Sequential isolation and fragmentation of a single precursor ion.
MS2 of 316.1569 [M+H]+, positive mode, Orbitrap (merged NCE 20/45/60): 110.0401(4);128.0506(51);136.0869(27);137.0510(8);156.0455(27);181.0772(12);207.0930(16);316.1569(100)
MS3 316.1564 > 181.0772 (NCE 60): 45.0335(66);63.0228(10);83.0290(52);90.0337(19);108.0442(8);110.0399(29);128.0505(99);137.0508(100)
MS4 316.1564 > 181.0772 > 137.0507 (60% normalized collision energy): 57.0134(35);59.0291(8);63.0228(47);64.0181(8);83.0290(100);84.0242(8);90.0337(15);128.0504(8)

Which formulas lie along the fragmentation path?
C16H19FN5O+ -(C7H9N3)-> C9H10FN2O+ -(C2H4O)-> C7H6FN2+
Formula	C16H18FN5O
Smiles	Cc1cnc(C(=O)N2CCN(c3ncncc3C)CC2)c(F)c1
